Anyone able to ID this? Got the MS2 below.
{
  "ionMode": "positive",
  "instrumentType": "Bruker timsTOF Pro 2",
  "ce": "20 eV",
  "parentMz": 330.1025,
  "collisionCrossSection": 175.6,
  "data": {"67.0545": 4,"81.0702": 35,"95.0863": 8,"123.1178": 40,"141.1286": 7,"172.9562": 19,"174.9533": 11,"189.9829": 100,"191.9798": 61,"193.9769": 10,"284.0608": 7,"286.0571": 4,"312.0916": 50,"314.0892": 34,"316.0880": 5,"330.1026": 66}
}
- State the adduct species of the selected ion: [M+H]+
- Neutral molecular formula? C16H21Cl2NO2
- Any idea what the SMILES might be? O=C(NC(CCO)C1CCCCC1)c1ccc(Cl)cc1Cl
